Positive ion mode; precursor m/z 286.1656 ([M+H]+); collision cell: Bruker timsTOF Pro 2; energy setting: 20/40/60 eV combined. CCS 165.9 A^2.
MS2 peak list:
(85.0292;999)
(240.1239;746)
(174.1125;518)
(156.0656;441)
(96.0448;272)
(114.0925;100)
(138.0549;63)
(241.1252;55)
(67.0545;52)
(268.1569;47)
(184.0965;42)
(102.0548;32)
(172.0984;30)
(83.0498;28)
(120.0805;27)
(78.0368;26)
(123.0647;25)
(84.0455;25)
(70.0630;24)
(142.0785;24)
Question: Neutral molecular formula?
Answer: C14H23NO5
Question: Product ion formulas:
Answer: 240.1239 C12H18NO4+, 174.1125 C8H16NO3+, 156.0656 C7H10NO3+, 138.0549 C7H8NO2+, 114.0925 C6H12NO+, 96.0448 C5H6NO+, 85.0292 C4H5O2+, 67.0545 C5H7+
Question: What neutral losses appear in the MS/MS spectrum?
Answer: C2H6O (ethanol) to 240.1239
Question: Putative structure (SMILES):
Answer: CCOC1CC1C(=O)N(CCC(=O)O)C1CCOCC1
